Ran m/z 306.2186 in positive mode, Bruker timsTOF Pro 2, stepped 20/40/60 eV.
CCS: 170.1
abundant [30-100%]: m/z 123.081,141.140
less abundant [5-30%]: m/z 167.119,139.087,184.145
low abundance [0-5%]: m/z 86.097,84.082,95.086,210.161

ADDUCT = [M+H]+
NEUTRAL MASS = 305.2103
PRECURSOR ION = C17H28N3O2+
FRAGMENTS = 184.145 C9H18N3O+, 167.119 C9H15N2O+, 141.140 C8H17N2+, 139.087 C7H11N2O+, 123.081 C8H11O+, 95.086 C7H11+, 86.097 C5H12N+, 84.082 C5H10N+
FORMULA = C17H27N3O2
RDBE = 6
GROUPS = tertiary amine; urea; furan
SMILES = Cc1cc(C(C)NC(=O)N2CCCN(C3CC3)CC2)c(C)o1
NAME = 4-cyclopropyl-N-[1-(2,5-dimethylfuran-3-yl)ethyl]-1,4-diazepane-1-carboxamide
